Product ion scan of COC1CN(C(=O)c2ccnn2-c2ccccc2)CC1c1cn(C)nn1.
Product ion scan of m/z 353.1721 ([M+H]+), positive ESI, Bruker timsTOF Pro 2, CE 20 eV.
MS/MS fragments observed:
big peaks (30-100%): 171.056	353.173
mid-size peaks (5-30%): 126.092	209.104	293.141
small peaks (0-5%): 278.117
CCS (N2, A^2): 179.1
